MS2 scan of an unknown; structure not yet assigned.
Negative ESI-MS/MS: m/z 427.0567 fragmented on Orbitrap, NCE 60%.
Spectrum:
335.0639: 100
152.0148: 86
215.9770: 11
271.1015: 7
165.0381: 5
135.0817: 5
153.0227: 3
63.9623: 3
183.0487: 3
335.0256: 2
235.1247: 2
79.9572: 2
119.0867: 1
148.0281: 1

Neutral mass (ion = [M-H]-): 427.0567 + 1.0073 = 428.0640 Da.
Mass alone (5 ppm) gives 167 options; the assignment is C18H21ClN2O4S2, error +2.0 ppm, RDBE 9.
Sub-formulas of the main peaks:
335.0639 C16H16ClN2O2S-, loss of C2H4O2S
165.0381 C9H9OS-, loss of C9H11ClN2O3S
63.9623 O2S-, loss of C18H20ClN2O2S
Give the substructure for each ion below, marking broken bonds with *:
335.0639 *CN(*)c1cc(NS(=O)(=O)c2c(C)cc(C)cc2C)ccc1Cl
Confirmed: Cc1cc(C)c(S(=O)(=O)Nc2ccc(Cl)c(N3CCCS3(=O)=O)c2)c(C)c1 (C18H21ClN2O4S2).
